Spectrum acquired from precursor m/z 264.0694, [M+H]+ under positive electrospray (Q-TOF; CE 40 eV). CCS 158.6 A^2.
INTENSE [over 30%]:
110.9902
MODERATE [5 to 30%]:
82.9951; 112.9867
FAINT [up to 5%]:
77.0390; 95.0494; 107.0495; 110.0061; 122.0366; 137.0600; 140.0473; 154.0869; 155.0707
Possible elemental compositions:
C7H12F3NO6 (+1.7 ppm), C13H13NO3S (+1.9 ppm), C8H13F4NO2S (+6.9 ppm), C11H10FN5S (-7.5 ppm); 25 CHNOPSFCl formulas within 10 ppm
Molecular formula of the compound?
C13H13NO3S
How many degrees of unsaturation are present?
8
Groups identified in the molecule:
amide, methoxy, benzene ring, thiophene
Structure, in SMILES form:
c1cc(C(=O)Nc2cc(OC)cc(OC)c2)cs1
Common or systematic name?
N-(3,5-dimethoxyphenyl)thiophene-3-carboxamide
